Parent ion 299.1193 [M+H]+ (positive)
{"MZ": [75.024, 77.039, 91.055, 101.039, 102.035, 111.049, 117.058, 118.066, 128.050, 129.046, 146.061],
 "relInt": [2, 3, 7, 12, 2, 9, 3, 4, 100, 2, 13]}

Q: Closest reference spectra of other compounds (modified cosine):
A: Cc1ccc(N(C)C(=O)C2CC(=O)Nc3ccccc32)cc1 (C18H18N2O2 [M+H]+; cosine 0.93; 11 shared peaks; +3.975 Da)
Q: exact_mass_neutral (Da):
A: 298.1118
Q: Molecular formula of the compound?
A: C17H15FN2O2
Q: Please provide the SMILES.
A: CN(C(=O)C1CC(=O)Nc2ccccc21)c1ccccc1F
Q: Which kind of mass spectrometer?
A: Bruker timsTOF Pro 2
Q: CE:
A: 60 eV
Q: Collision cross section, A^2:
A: 163.7
